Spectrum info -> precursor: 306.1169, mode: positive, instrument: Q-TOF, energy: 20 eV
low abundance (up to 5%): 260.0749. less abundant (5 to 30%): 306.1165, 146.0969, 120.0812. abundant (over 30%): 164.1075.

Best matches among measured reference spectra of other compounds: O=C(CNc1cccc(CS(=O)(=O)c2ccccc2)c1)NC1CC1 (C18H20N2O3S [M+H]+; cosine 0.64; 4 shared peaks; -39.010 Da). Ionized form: [M+H]+. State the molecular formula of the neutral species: C16H19NO3S. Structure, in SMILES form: C(O)CCNc1cccc(CS(=O)(=O)c2ccccc2)c1.
